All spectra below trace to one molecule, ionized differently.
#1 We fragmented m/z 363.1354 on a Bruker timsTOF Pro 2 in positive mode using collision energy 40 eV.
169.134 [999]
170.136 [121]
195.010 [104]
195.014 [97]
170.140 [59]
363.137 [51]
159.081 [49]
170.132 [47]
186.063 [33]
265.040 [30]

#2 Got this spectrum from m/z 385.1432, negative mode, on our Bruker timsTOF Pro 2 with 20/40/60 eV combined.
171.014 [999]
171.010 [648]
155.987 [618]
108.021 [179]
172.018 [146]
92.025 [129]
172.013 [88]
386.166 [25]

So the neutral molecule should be 340.1462 from 363.1354 as [M+Na]+, 340.1450 from 385.1432 as [M+HCOO]-.
Q: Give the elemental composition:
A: C16H24N2O4S
Q: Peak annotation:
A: from the [M+HCOO]- precursor, 171.014 C7H7O3S-
Q: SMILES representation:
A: CC1CCCCN1C(=O)NCCOc1ccc(S(C)(=O)=O)cc1
